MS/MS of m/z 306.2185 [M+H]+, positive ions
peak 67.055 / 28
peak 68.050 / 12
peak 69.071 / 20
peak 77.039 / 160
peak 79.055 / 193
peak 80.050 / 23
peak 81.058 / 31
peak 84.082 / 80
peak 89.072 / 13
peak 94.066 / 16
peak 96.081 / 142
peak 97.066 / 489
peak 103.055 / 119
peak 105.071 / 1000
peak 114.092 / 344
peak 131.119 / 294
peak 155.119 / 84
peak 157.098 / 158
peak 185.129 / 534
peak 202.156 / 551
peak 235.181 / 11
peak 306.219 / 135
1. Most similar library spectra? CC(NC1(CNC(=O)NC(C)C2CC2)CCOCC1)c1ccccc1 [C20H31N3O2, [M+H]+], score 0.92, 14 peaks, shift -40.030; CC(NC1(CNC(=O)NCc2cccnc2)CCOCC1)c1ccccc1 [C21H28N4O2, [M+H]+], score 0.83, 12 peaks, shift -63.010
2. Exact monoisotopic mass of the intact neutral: 305.2103
3. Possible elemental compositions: C10H27N9S (+0.7 ppm), C14H28FN3O3 (-0.8 ppm), C15H32NO3P (-2.5 ppm), C17H27N3O2 (+2.9 ppm), C14H31N3O2S (-8.1 ppm); 9 CHNOPSFCl formulas within 10 ppm
4. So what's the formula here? C17H27N3O2
5. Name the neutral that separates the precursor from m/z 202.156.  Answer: C8H8
6. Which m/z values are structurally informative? 77.039 = phenyl
7. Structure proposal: CCNC(=O)NCC1(NC(C)c2ccccc2)CCOCC1
8. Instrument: Bruker timsTOF Pro 2
9. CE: 20/40/60 eV combined
10. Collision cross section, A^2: 175.3
